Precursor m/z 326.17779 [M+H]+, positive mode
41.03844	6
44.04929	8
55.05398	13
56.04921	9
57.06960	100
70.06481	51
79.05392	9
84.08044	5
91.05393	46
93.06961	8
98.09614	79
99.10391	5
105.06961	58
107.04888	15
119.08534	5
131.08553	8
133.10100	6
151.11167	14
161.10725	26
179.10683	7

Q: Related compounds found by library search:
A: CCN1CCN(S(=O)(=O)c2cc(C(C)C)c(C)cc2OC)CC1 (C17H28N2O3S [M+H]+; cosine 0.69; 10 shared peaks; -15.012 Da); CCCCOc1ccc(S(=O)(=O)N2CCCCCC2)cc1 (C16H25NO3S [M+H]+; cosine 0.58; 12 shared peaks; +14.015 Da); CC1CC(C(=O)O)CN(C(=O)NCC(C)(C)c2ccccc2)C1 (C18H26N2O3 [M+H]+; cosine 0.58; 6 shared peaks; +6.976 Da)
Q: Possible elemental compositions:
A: C11H28N5O2PS (+1.2 ppm), C14H25F2NO5 (+1.3 ppm), C17H27NO3S (-2.0 ppm), C10H24FN7O2S (+2.7 ppm); 12 CHNOPSFCl formulas within 5 ppm
Q: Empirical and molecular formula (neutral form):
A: C17H27NO3S
Q: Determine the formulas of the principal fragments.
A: 98.09614 C6H12N+, 70.06481 C4H8N+, 57.06960 C4H9+
Q: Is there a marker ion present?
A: 57.06960 = butyl cation
Q: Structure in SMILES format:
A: COc1ccc(S(=O)(=O)N2CCCCCC2)cc1C(C)(C)C
Q: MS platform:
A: Orbitrap ID-X
Q: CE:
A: NCE 60
